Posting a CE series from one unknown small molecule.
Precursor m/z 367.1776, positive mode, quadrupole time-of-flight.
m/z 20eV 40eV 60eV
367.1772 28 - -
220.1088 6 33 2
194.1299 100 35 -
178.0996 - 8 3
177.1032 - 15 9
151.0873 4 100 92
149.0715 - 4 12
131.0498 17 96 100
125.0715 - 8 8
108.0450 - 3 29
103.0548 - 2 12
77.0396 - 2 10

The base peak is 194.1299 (C10H16N3O+) when the collision energy is low and 131.0498 (C9H7O+) when it is high.
1. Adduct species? [M+H]+
2. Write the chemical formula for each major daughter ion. 220.1088 C11H14N3O2+, 194.1299 C10H16N3O+, 177.1032 C10H13N2O+, 151.0873 C8H11N2O+, 149.0715 C8H9N2O+, 131.0498 C9H7O+, 108.0450 C6H6NO+, 103.0548 C8H7+
3. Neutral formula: C20H22N4O3
4. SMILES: COc1ccnc(N2CCN(C(=O)NCc3cc4ccccc4o3)CC2)c1
